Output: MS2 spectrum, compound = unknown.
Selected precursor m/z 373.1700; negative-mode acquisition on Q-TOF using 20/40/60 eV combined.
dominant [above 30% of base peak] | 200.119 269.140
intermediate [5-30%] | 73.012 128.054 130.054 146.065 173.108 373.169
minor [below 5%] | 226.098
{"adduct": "[M-H]-", "fragments": "269.140 C15H17N4O-, 200.119 C12H14N3-, 146.065 C6H12NOS-, 128.054 C6H10NS-, 73.012 C3H5S-", "formula": "C19H26N4O2S", "rdbe": "9", "groups": "urea, benzene ring, pyrazole", "smiles": "CC1CN(C(=O)Nc2cnn(-c3ccccc3)c2C(C)C)CCS(=O)C1"}
